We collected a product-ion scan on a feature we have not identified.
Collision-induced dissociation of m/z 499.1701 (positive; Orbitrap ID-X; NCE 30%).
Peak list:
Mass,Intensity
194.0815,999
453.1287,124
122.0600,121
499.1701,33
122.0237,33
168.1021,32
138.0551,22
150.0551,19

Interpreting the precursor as [M+H]+ gives M = 499.1701 - 1.0073, i.e. 498.1628 Da.
My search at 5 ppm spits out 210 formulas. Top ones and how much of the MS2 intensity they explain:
C19H27N6O8P +0.1 ppm, 100%
C24H21F3N6O3 +0.2 ppm, 100%
C20H27ClN6O7 -0.3 ppm, 100%
C20H26F4N2O8 +0.6 ppm, 100%
Fragment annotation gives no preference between C24H21F3N6O3 and C19H27N6O8P; C24H21F3N6O3 is the formula (+0.2 ppm, RDBE 16).
Working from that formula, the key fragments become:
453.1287 C22H16F3N6O2+, loss of ethanol (C2H6O)
194.0815 C10H12NO3+, loss of C14H10F3N5
168.1021 C9H14NO2+, loss of C15H8F3N5O
122.0600 C7H8NO+, loss of C17H14F3N5O2
122.0237 C6H4NO2+, loss of C18H18F3N5O
Cleaved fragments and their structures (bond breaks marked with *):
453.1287 *CCn1cc(C(=O)Nc2ccc(-n3nc(-c4cccnc4)cc3C(F)(F)F)cn2)ccc1=O
194.0815 *C(=O)c1ccc(=O)n(CCOCC)c1
168.1021 *c1ccc(=O)n(CCOCC)c1
122.0600 *CCn1cc(*)ccc1=O
Spectrum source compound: CCOCCn1cc(C(=O)Nc2ccc(-n3nc(-c4cccnc4)cc3C(F)(F)F)cn2)ccc1=O, C24H21F3N6O3.
